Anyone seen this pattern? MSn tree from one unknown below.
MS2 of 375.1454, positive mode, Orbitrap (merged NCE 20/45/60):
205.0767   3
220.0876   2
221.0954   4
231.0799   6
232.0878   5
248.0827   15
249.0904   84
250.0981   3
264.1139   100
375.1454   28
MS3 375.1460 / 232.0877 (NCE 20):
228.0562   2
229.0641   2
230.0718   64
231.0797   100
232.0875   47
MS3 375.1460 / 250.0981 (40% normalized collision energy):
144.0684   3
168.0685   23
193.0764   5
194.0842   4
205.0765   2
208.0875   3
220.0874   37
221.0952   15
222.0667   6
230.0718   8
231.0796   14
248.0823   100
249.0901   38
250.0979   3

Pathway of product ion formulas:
C21H19N4O3+, minus C6H9NO3 gives C15H10N3+
C21H19N4O3+, minus C6H7NO2 gives C15H12N3O+
ADDUCT	[M+H]+
FORMULA	C21H18N4O3
SMILES	COc1ccc2c(n1)c(CCNC(=O)c1ccco1)c1n2Cc2cccnc2-1
NAME	nmdpef
